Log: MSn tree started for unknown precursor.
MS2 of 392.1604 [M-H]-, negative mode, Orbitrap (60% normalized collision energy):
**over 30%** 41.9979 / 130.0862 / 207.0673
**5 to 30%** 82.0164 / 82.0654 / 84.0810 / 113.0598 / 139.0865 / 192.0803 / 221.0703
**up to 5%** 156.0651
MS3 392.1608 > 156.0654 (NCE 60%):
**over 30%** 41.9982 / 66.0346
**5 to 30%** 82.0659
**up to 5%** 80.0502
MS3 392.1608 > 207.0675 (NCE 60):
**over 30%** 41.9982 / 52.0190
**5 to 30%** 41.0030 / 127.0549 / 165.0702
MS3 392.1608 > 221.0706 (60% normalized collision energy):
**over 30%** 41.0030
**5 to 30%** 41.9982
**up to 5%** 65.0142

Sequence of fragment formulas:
C22H22N3O4- -(C15H12N2O)-> C7H10NO3-
C22H22N3O4- -(C8H13NO3)-> C14H9N2O-
Q: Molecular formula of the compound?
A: C22H23N3O4
Q: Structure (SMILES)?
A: CC(C)CC(NC(=O)Cn1nc(-c2cccc3ccccc23)ccc1=O)C(=O)O
